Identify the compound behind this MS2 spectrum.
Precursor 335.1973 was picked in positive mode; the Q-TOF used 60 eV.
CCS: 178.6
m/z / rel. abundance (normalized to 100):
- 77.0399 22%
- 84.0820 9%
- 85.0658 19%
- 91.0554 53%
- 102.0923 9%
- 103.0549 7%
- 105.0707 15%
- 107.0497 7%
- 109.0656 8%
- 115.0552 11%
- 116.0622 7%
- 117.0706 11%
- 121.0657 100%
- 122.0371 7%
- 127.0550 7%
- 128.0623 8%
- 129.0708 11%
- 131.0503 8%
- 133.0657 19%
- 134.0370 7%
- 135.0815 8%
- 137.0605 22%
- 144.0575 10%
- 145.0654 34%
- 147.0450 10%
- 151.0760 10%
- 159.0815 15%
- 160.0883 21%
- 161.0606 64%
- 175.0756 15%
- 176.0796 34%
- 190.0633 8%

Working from [M+H]+: M = 335.1973 - 1.0073 = 334.1900 Da.
Only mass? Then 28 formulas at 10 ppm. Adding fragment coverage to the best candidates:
C18H26N2O4 +2.3 ppm, 100%
C16H23FN6O -5.1 ppm, 91%
C12H27N6O3P +5.4 ppm, 63%
C18H27ClN4 -7.2 ppm, 87%
C23H26O2 -9.7 ppm, 90%
C16H23FN6O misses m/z 134.0370; C18H26N2O4 gets it as C8H6O2+.
Fragment-based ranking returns C18H26N2O4; error = +2.3 ppm, RDBE = 7.
Fragment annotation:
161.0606 C10H9O2+, loss of C8H18N2O2
160.0883 C11H12O+, loss of C7H15N2O3
145.0654 C10H9O+, loss of C8H18N2O3
137.0605 C8H9O2+, loss of C10H18N2O2
133.0657 C9H9O+, loss of C9H18N2O3
121.0657 C8H9O+, loss of C10H18N2O3
91.0554 C7H7+, loss of C11H20N2O4; benzyl/tropylium
85.0658 C5H9O+, loss of C13H18N2O3
77.0399 C6H5+, loss of C12H22N2O4; phenyl
Which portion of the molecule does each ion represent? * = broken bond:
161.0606 *CC(*)c1cc(OC)ccc1OC
137.0605 *c1cc(OC)ccc1OC
85.0658 *CC1CCCO1
Result: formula C18H26N2O4, SMILES COc1ccc(OC)c(C2CCCN2C(=O)NCC2CCCO2)c1
